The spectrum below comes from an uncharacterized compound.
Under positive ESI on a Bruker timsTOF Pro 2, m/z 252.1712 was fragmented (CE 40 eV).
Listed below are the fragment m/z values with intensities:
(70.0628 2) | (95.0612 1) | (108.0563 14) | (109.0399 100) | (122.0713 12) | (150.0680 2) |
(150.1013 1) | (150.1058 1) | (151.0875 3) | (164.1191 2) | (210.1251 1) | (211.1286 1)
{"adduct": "[M+H-H2O]+", "formula": "C13H23N3O3", "smiles": "COCCC(CO)NC(=O)c1cnn(C(C)C)c1C"}
